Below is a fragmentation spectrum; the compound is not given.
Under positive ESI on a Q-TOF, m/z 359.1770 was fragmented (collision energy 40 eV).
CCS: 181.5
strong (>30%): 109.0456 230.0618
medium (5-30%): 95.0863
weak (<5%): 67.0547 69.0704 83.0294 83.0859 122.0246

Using [M+H]+, the arithmetic 359.1770 - 1.0073 gives 358.1697 Da for M.
There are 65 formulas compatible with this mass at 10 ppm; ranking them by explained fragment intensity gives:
C13H23FN8OS -0.7 ppm, 100%
C11H25F2N6O3P +1.0 ppm, 100%
C20H23FN2O3 +1.3 ppm, 100%
C17H24F2N2O4 -1.9 ppm, 100%
Same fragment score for C20H23FN2O3 and C17H24F2N2O4; reported formula C20H23FN2O3 (error +1.3 ppm, RDBE 10).
Formulas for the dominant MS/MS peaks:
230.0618 C13H9FNO2+, loss of C7H15NO
109.0456 C7H6F+, loss of C13H18N2O3; fluorobenzyl
95.0863 C7H11+, loss of C13H13FN2O3
69.0704 C5H9+, loss of C15H15FN2O3
Formula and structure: C20H23FN2O3; CC1(C)CC(NC(=O)c2cccnc2OCc2ccccc2F)CCO1
